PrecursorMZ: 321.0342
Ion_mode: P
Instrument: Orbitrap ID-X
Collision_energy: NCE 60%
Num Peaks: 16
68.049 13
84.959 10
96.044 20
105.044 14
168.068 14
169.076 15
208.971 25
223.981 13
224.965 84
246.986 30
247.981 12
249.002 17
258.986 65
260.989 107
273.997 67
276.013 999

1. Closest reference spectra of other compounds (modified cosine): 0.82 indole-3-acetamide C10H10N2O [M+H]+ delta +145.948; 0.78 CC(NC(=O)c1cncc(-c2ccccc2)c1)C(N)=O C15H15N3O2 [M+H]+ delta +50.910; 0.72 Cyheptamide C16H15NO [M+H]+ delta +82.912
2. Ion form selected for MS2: [M+H]+
3. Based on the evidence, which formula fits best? C13H13BrN4O
4. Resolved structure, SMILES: NC(=O)C1CCCN1c1ncc2cc(Br)ccc2n1
